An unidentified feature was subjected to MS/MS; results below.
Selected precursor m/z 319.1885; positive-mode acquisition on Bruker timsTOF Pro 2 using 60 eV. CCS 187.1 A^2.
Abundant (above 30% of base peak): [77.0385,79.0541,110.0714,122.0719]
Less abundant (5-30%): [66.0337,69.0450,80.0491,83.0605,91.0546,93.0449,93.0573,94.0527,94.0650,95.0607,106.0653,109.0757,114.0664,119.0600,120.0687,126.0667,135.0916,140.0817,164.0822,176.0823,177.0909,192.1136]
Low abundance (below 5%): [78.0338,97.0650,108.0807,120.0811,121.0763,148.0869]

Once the [M+H]+ adduct is accounted for, M = 319.1885 - 1.0073 = 318.1812 Da.
Within 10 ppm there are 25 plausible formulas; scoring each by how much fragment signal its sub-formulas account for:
C12H23FN6O3 -1.1 ppm, 90%
C15H22N6O2 +2.5 ppm, 100%
C13H27N4O3P -2.7 ppm, 90%
C12H26N6O2S -8.1 ppm, 90%
C15H22N6O2 is favoured by the fragmentation data (+2.5 ppm; RDBE 8).
Identify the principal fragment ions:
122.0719 C6H8N3+, loss of C9H15N3O2
110.0714 C5H8N3+, loss of C10H15N3O2
95.0607 C5H7N2+, loss of C10H16N4O2
79.0541 C6H7+, loss of C9H16N6O2
77.0385 C6H5+, loss of C9H18N6O2
Compound: c1(C)cc(NCC2CC(c3nn(C)c(=O)n3C)CC2O)ncn1; Formula: C15H22N6O2
